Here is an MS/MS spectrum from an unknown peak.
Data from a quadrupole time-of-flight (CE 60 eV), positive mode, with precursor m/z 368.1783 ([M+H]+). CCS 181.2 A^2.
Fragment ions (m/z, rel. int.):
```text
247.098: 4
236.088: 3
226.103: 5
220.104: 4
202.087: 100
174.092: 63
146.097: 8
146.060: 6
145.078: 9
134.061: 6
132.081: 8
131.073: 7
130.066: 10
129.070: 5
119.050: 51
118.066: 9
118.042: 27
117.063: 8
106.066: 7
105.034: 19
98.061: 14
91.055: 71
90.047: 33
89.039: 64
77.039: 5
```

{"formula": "C21H22FN3O2", "smiles": "O=C(Nc1ccc2c(c1F)CCNC2)c1ccc(CN2CCCC2=O)cc1"}
